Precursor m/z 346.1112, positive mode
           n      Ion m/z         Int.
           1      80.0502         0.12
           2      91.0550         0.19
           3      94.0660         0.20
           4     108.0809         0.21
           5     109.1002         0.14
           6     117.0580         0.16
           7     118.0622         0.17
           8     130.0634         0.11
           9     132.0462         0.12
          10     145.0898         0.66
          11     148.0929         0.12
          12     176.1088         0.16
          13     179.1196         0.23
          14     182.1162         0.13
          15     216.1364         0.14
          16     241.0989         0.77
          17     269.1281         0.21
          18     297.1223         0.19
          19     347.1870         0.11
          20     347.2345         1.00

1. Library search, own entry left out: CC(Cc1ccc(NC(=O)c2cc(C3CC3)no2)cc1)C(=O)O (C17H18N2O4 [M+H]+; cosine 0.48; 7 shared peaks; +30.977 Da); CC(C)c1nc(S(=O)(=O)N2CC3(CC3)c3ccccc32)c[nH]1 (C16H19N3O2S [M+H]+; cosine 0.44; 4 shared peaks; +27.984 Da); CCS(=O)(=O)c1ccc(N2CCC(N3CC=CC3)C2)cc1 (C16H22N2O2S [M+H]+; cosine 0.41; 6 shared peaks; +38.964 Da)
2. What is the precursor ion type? [M+H]+
3. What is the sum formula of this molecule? C18H19NO4S
4. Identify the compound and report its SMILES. COc1cccc(OC)c1S(=O)(=O)N1CC2(CC2)c2ccccc21
5. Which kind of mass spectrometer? Bruker timsTOF Pro 2
6. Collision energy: stepped 20/40/60 eV
7. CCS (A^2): 264.4
